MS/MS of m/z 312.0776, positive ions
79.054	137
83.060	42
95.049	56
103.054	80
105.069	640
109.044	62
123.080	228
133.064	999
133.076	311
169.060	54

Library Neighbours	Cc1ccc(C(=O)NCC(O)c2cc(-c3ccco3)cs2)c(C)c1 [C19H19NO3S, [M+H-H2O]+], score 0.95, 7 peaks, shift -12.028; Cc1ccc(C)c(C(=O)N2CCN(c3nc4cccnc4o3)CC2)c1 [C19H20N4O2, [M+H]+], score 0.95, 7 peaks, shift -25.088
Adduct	[M+H]+
Neutral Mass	311.0713
Formula	C18H14ClNO2
Smiles	Cc1ccc(C(=O)Oc2ccc(Cl)c3cccnc23)cc1C
Instrument	Orbitrap ID-X
Collision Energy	NCE 60%
